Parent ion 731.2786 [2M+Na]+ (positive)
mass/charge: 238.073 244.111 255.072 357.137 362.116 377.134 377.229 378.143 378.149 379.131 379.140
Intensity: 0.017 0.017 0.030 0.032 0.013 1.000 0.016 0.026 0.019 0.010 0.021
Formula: C17H18N6O3
Fragments: 377.134 C17H18N6NaO3+
Smiles: COc1ccc(C)cc1-n1ccc(C(=O)NCC(=O)Nc2cn[nH]c2)n1
Instrument: Bruker timsTOF Pro 2
Collision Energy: 60 eV
Ccs: 260.6
